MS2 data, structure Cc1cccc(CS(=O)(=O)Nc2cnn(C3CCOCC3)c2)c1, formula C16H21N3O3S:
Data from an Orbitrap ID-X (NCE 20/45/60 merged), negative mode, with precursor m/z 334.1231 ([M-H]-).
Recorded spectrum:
>30%: 63.962, 334.122. 5-30%: 61.970, 229.052. <5%: 79.957.
